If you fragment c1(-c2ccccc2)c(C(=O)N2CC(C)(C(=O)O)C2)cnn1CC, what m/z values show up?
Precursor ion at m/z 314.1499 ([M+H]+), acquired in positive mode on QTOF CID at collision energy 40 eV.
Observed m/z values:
199.0867 <100>[C12H11N2O+] 171.0556 <77>[C10H7N2O+] 144.0451 <9>
Ion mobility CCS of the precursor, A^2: 173.7
